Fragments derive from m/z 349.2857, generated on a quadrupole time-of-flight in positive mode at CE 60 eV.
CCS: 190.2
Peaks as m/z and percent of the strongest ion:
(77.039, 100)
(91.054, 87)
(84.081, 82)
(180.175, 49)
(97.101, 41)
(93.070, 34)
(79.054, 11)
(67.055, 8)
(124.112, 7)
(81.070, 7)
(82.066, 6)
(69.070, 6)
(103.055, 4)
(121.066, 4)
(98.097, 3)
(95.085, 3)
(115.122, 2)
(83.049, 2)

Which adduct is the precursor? [M+H]+
Exact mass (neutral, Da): 348.2777
Assign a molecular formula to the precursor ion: C21H37N2O2+
Can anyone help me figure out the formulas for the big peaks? 180.175 C12H22N+, 97.101 C7H13+, 93.070 C7H9+, 91.054 C7H7+, 84.081 C5H10N+, 79.054 C6H7+, 77.039 C6H5+, 67.055 C5H7+
Q: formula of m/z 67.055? C5H7+
Which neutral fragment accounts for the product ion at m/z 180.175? C9H15NO2
Informative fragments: 84.081 = tetrahydropyridinium (piperidine type)
Which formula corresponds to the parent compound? C21H36N2O2
What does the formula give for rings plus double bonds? 5
Which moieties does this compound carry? amide; tertiary amine; piperidine
Compound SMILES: C1C(C(=O)N(C)C2CCN(C3CCC(C)CC3)CC2)C12CCOCC2
Annotated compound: N-methyl-N-[1-(4-methylcyclohexyl)piperidin-4-yl]-6-oxaspiro[2.5]octane-1-carboxamide
